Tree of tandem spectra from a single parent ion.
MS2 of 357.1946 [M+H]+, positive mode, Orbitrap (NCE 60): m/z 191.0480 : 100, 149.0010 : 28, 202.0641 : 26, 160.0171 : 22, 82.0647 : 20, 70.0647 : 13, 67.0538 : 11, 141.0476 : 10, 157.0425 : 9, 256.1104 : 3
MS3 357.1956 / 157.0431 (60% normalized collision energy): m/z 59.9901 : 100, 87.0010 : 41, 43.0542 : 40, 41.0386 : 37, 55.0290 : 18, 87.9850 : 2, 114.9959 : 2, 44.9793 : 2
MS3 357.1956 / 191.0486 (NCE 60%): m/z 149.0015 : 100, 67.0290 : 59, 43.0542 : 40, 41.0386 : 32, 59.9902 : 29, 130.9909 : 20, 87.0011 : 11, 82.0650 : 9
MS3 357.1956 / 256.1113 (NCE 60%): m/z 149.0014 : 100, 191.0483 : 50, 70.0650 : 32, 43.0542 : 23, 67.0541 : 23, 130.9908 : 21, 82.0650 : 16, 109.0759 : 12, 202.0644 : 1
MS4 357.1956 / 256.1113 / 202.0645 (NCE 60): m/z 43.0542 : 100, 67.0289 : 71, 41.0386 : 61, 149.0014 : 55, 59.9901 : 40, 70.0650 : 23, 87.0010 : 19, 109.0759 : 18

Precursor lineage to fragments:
C16H29N4O3S+, minus C10H20N2O2 gives C6H9N2OS+
C16H29N4O3S+, minus C10H18N2 gives C6H11N2O3S+
C16H29N4O3S+, minus C5H11NO gives C11H18N3O2S+, minus C4H6 gives C7H12N3O2S+
FORMULA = C16H28N4O3S
NAME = N-(BUTAN-2-YL)-1-{[1-(PROPAN-2-YL)-1H-IMIDAZOL-4-YL]SULFONYL}PIPERIDINE-4-CARBOXAMIDE
SMILES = C1CC(C(=O)NC(C)CC)CCN1S(=O)(=O)c1cn(C(C)C)cn1
